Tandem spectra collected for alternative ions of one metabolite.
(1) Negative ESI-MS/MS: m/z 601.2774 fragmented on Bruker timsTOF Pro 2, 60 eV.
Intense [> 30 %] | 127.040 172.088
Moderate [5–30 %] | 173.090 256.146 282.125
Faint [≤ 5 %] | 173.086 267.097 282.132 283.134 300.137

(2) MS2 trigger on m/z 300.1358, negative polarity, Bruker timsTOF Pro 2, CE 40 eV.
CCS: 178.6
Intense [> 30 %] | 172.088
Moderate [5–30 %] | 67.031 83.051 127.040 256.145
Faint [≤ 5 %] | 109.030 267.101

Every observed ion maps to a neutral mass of 301.1423 from 601.2774 as [2M-H]-, 301.1431 from 300.1358 as [M-H]-.
Which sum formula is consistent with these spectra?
C16H19N3O3
What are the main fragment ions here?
from the [M-H]- precursor, 256.145 C15H18N3O-, 172.088 C10H10N3-, 127.040 C6H7O3-, 83.051 C5H7O-, 67.031 C3H3N2-
Proposed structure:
CC(C)(CC(=O)Nc1cccc(Cn2cccn2)c1)C(=O)O
